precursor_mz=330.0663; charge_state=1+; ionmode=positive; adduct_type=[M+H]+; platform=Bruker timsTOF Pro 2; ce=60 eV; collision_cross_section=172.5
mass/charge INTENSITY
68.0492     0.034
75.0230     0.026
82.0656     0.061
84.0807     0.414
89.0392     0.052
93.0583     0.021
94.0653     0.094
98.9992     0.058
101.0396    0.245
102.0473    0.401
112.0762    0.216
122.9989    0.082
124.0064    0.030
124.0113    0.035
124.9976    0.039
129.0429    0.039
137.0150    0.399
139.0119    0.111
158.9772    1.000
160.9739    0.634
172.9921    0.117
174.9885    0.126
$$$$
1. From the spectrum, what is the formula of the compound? C15H17Cl2NO3
2. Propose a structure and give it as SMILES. O=C(O)C1CCN(C(=O)CCc2ccc(Cl)cc2Cl)CC1
